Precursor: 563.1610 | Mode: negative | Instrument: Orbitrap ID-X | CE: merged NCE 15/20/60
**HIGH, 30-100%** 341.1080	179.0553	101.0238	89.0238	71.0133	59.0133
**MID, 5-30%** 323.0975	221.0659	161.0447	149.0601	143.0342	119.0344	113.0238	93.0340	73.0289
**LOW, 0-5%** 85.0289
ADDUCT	[M+HCOO]-
DIAGNOSTIC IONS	113.0238 = hexuronic-acid or hexose ring fragment; 59.0133 = acetate or sugar cross-ring ion
FORMULA	C22H30O14
RDBE	8
CLASS	Organic oxygen compounds / Organooxygen compounds
SMILES	C=CC1C2=CCOC(=O)C2=COC1OC1OC(COC2OC(CO)C(O)C(O)C2O)C(O)C(O)C1O
NAME	6'-O-beta-D-Glucosylgentiopicroside
